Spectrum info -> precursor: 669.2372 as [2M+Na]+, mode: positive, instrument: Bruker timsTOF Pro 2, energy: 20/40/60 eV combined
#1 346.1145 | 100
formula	C16H16F3N3O
